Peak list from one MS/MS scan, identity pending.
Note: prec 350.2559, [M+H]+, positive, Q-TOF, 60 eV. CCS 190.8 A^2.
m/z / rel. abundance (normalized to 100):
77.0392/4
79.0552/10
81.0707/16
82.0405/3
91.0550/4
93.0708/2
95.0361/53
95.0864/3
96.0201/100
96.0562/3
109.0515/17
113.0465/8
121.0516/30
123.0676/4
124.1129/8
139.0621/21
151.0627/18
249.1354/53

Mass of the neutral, [M+H]+ basis: 350.2559 - 1.0073 = 349.2486 Da
Only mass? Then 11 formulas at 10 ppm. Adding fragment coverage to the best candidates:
C15H32FN5O3 -0.8 ppm, 98%
C16H36N3O3P -2.3 ppm, 64%
C18H31N5O2 +2.4 ppm, 100%
C13H32ClN9 +4.9 ppm, 62%
Selected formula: C18H31N5O2 (error +2.4 ppm, RDBE 6).
Product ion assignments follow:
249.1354 C12H17N4O2+, loss of C6H15N
151.0627 C6H7N4O+, loss of C12H25NO
124.1129 C8H14N+, loss of C10H18N4O2
121.0516 C5H5N4+, loss of C13H27NO2
96.0201 C3H2N3O+, loss of C15H30N2O
95.0361 C3H3N4+, loss of C15H29NO2
81.0707 C6H9+, loss of C12H23N5O2
79.0552 C6H7+, loss of C12H25N5O2
77.0392 C6H5+, loss of C12H27N5O2
Likely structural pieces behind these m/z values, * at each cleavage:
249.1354 *CC1COC2(CCCC2)CN1C(=O)c1ncn(*)n1
96.0201 *C(=O)c1ncn(*)n1
81.0707 *CC1(*)CCCC1
79.0552 *CC1(*)CCCC1
Everything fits CN(C)CC1COC2(CCCC2)CN1C(=O)c1ncn(C(C)(C)C)n1, a C18H31N5O2 molecule.
